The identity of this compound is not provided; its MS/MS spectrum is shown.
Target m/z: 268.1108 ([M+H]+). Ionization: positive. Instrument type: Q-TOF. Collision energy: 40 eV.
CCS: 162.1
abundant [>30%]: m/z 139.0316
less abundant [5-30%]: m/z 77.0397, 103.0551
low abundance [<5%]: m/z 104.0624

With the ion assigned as [M+H]+, the free molecule has mass 268.1108 - 1.0073 = 267.1035.
Taking C14H18ClNO2 from the 21 candidates at 10 ppm (+3.4 ppm error, RDBE 6).
Working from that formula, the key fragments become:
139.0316 C8H8Cl+, loss of C6H11NO2
104.0624 C8H8+, loss of C6H11ClNO2
103.0551 C8H7+, loss of C6H12ClNO2
77.0397 C6H5+, loss of C8H14ClNO2; phenyl
Likely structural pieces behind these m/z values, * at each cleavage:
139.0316 *Cc1ccc(C)c(Cl)c1
104.0624 *Cc1ccc(C)c(*)c1
103.0551 *Cc1ccc(C)c(*)c1
Note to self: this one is Cc1ccc(CN2CCC(C(=O)O)CC2)cc1Cl, C14H18ClNO2.
